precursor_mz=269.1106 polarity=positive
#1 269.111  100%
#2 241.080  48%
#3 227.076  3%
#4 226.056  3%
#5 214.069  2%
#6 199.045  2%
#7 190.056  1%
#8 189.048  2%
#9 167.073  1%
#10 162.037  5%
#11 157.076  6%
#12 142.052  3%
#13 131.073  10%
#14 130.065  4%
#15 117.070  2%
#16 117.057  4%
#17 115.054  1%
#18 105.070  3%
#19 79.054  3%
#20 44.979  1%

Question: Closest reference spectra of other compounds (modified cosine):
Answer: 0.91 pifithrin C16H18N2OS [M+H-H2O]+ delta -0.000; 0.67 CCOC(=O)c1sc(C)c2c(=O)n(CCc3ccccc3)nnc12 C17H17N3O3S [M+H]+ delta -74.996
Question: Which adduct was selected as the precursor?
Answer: [M+H]+
Question: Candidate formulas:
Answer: C16H16N2S (-0.4 ppm), C6H14F2N8S (+1.1 ppm), C13H14F2N2O2 (+3.7 ppm), C13H17FN2OS (-4.6 ppm); 11 CHNOPSFCl formulas within 5 ppm
Question: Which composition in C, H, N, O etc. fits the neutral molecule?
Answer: C16H16N2S
Question: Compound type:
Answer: Imidazoles
Question: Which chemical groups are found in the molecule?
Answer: benzene ring, imidazole, thiazole
Question: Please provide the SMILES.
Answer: Cc1ccc(-c2cn3c4c(sc3n2)CCCC4)cc1
Question: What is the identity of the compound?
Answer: Pifithrin-Beta
Question: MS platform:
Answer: Orbitrap ID-X, MSn scans merged into one pseudo-MS2
Question: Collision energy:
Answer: merged NCE 20/40/60
